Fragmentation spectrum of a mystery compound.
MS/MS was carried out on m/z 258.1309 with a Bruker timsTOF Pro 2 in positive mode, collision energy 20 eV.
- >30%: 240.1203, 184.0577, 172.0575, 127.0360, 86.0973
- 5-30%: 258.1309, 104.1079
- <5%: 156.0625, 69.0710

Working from [M+H]+: M = 258.1309 - 1.0073 = 257.1236 Da.
Mass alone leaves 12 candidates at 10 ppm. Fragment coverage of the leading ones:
C8H15N7O3 -0.1 ppm, 0%
C13H17F2NO2 +3.5 ppm, 80%
C7H19N3O7 +5.1 ppm, 50%
C8H18ClF2N5 +6.8 ppm, 9%
C6H14F3N7O +9.5 ppm, 58%
Looks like C13H17F2NO2 is the answer: fragments fit, +3.5 ppm, RDBE 5.
Reading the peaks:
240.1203 C13H16F2NO+, loss of water (H2O)
184.0577 C9H8F2NO+, loss of C4H10O
172.0575 C8H8F2NO+, loss of C5H10O
156.0625 C8H8F2N+, loss of C5H10O2
127.0360 C7H5F2+, loss of C6H13NO2
104.1079 C5H14NO+, loss of C8H4F2O
86.0973 C5H12N+, loss of C8H6F2O2
Candidate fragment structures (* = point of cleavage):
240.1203 *C(CNC(=O)Cc1ccc(F)cc1F)C(C)C
184.0577 *CNC(=O)Cc1ccc(F)cc1F
172.0575 *NC(=O)Cc1ccc(F)cc1F
127.0360 *Cc1ccc(F)cc1F
With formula C13H17F2NO2, the structure that explains the spectrum is CC(C)C(O)CNC(=O)Cc1ccc(F)cc1F.
